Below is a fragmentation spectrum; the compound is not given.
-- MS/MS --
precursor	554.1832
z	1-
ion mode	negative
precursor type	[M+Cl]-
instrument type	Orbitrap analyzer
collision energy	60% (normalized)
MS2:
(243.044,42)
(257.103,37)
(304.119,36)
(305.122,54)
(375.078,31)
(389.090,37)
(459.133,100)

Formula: C27H30ClN7O2
Name: Mutant EGFR inhibitor
Smiles: C=CC(=O)Nc1cc(Nc2ncc(Cl)c(-c3c[nH]c4ccccc34)n2)c(OC)cc1N(C)CCN(C)C
